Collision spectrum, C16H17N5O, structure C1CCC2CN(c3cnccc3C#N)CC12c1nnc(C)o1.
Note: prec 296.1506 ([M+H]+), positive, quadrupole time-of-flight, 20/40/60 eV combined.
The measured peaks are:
peakList <- data.frame(mass_to_charge = c(81.070, 105.045, 109.065, 132.057, 157.077, 165.103, 185.108, 195.093, 212.119, 228.114, 255.126, 296.152),
  intensity = c(32, 32, 38, 69, 35, 174, 61, 57, 50, 44, 33, 1000),
  assignment = c("C6H9+", "C6H5N2+", NA, "C7H6N3+", "C10H9N2+", "C9H13N2O+", "C12H13N2+", "C13H11N2+", "C13H14N3+", NA, "C14H15N4O+", "C16H18N5O+"))
